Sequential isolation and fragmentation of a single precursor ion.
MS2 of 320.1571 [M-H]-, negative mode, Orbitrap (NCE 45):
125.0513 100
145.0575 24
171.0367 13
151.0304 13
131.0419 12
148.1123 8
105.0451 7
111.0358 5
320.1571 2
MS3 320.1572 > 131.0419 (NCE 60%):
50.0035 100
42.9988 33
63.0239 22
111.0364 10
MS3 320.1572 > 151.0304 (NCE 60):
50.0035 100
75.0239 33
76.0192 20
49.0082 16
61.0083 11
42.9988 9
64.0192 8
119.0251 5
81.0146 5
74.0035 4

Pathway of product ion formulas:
C17H20F2N3O- -(C12H15NO)-> C5H5F2N2-
1. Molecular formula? C17H21F2N3O
2. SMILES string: CCC(C)c1ccc(NC(=O)Cn2nc(C(F)F)cc2C)cc1
